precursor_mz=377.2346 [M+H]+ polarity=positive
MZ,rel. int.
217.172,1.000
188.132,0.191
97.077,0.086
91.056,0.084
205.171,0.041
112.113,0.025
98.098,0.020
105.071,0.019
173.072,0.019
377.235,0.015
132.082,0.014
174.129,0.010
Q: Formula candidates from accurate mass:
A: C17H33ClF4N2 (+1.3 ppm), C21H33N2O2P (-1.7 ppm), C23H28N4O (+2.7 ppm), C20H34F2O2S (+6.8 ppm); 38 CHNOPSFCl formulas within 10 ppm
Q: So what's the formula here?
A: C23H28N4O
Q: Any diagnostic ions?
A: 91.056 = benzyl/tropylium
Q: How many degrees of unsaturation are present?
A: 12
Q: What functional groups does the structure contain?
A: tertiary amine, benzene ring, piperazine, pyrimidine
Q: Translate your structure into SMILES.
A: c1cccc2nc(CCN3CCN(Cc4ccccc4)C(CC)C3)[nH]c(=O)c12
Q: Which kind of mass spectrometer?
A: Bruker timsTOF Pro 2
Q: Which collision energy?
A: stepped 20/40/60 eV
Q: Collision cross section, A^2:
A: 195.8
